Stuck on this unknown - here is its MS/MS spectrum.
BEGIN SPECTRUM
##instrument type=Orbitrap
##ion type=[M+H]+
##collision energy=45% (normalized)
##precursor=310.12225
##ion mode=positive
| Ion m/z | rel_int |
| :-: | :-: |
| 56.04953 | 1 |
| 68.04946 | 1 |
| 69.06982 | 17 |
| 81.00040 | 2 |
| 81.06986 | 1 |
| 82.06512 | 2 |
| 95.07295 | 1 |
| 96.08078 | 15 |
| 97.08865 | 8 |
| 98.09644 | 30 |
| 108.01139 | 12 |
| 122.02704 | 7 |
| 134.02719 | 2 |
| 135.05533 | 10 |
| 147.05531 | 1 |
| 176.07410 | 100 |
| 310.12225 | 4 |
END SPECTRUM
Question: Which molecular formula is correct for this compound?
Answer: C14H19N3O3S
Question: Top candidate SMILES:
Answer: CS(=O)(=O)N1CCC(CNc2nc3ccccc3o2)CC1
